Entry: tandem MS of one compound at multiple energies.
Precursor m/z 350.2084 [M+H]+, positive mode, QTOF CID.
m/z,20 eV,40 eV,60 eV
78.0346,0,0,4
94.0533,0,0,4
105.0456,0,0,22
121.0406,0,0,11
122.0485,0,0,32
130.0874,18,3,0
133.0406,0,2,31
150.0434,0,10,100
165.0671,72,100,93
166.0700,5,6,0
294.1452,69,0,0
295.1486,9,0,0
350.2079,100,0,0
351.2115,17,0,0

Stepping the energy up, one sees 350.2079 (C18H28N3O4+) lose its lead to 150.0434 (C7H6N2O2+).
Peak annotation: 294.1452 C14H20N3O4+, 165.0671 C8H9N2O2+, 150.0434 C7H6N2O2+, 133.0406 C7H5N2O+, 130.0874 C6H12NO2+, 122.0485 C6H6N2O+, 121.0406 C6H5N2O+, 105.0456 C6H5N2+. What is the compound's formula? C18H27N3O4. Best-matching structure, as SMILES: c1cc(OC)nc(C)c1NC(=O)N1CCC(C(=O)OC(C)(C)C)CC1.
